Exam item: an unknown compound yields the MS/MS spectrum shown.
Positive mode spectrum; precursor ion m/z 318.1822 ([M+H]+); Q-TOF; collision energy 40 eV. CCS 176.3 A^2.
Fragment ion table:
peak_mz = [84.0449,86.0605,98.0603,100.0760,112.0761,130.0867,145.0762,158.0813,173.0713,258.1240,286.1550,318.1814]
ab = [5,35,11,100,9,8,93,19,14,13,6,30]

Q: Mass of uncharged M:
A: 317.1739
Q: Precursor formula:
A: C17H24N3O3+
Q: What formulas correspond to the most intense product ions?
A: 258.1240 C14H16N3O2+; 173.0713 C10H9N2O+; 158.0813 C7H12NO3+; 145.0762 C9H9N2+; 112.0761 C6H10NO+; 100.0760 C5H10NO+; 98.0603 C5H8NO+; 86.0605 C4H8NO+
Q: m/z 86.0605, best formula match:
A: C4H8NO+
Q: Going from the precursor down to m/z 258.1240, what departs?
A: C3H8O
Q: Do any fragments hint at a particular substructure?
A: 100.0760 = methylene-morpholinium
Q: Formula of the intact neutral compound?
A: C17H23N3O3
Q: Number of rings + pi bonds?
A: 8
Q: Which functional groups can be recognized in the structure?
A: amide, methoxy, benzene ring, morpholine, imidazole
Q: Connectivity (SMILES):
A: COCCC1COCCN1C(=O)Cn1cnc2ccc(C)cc21
Q: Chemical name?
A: 1-[3-(2-methoxyethyl)morpholin-4-yl]-2-(6-methyl-1H-1,3-benzodiazol-1-yl)ethan-1-one
